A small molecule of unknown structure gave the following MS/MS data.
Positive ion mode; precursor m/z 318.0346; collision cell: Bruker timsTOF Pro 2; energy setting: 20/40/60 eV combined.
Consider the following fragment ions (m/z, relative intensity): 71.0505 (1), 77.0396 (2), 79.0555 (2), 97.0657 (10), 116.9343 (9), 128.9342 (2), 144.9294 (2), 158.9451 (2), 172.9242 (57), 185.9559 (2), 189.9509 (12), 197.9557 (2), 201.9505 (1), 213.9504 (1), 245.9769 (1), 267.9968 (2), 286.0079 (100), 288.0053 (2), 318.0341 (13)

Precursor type [M+H]+; M(neutral) = 318.0346 - 1.0073 = 317.0273 Da.
Allowing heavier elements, C12H16BrNO4 fits at +3.3 ppm (RDBE 5).
Given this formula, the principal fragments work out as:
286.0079 C11H13BrNO3+, loss of methanol (CH4O)
189.9509 C5H5BrNO2+, loss of C7H12O2
172.9242 C5H2BrO2+, loss of C7H15NO2
116.9343 C3H2Br+, loss of C9H15NO4
97.0657 C6H9O+, loss of C6H8BrNO3
Fragments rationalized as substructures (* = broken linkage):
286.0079 *CC(NC(=O)c1occc1Br)C1CCCO1
189.9509 *NC(=O)c1occc1Br
172.9242 *C(=O)c1occc1Br
97.0657 *CC(*)C1CCCO1
With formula C12H16BrNO4, the structure that explains the spectrum is COCC(NC(=O)c1occc1Br)C1CCCO1.
